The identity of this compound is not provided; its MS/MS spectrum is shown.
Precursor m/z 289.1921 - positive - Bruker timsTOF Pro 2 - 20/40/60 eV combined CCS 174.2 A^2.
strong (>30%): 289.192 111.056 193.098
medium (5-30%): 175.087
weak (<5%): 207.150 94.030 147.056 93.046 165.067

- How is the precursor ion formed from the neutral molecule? [M+H]+
- Calculated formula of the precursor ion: C17H25N2O2+
- Interpreted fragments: 207.150 C12H19N2O+, 193.098 C10H13N2O2+, 175.087 C10H11N2O+, 111.056 C5H7N2O+, 94.030 C5H4NO+
- m/z 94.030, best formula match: C5H4NO+
- Determine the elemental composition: C17H24N2O2
- Which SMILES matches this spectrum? O=C(Nc1ncccc1OCC1CCCCC1)C1CCC1
